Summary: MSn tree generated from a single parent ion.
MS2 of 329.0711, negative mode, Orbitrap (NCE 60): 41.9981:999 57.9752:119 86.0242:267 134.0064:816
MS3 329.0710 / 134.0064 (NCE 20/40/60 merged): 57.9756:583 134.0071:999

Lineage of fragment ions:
C15H13N4O3S-, minus C8H9N3O3 gives C7H4NS-
Determine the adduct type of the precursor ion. [M-H]-. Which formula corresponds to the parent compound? C15H14N4O3S. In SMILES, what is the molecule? O=C(NC(CO)CO)c1nccnc1-c1nc2ccccc2s1.
